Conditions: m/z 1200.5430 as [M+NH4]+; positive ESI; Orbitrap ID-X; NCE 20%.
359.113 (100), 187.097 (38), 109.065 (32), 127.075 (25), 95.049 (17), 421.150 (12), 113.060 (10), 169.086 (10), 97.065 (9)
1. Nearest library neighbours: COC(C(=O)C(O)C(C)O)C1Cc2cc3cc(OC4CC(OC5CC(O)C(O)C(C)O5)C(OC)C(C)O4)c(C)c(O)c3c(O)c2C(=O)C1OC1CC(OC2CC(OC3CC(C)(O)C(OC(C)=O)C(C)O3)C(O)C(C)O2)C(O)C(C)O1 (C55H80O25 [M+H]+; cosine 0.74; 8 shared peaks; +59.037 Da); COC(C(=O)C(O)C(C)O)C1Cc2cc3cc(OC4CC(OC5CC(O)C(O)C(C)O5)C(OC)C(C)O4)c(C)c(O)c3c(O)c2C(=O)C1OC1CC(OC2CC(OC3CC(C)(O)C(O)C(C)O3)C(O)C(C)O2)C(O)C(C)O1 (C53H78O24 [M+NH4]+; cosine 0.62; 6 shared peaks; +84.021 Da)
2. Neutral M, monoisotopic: 1182.5094
3. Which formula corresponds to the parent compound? C57H82O26
4. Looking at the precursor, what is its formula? C57H86NO26+
5. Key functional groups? ester; ketone; phenol; alcohol; methoxy; benzene ring
6. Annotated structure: COC(C(=O)C(O)C(C)O)C1Cc2cc3cc(OC4CC(OC5CC(O)C(OC)C(C)O5)C(OC(C)=O)C(C)O4)c(C)c(O)c3c(O)c2C(=O)C1OC1CC(OC2CC(OC3CC(C)(O)C(OC(C)=O)C(C)O3)C(O)C(C)O2)C(O)C(C)O1
7. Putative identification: chromomycin a3
8. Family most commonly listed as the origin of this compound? Streptomycetaceae
